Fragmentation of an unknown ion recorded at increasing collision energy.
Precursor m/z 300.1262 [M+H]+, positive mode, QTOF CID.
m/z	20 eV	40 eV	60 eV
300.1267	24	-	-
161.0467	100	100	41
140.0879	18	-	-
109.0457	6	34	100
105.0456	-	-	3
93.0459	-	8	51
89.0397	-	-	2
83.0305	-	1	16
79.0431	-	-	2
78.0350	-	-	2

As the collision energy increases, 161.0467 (C7H5N4O+) gives way to 109.0457 (C7H6F+) as the dominant ion.
{"fragments": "161.0467 C7H5N4O+; 140.0879 C8H11FN+; 109.0457 C7H6F+", "formula": "C15H14FN5O", "smiles": "CN(Cc1ccccc1F)C(=O)Nc1nnc2ccccn12"}
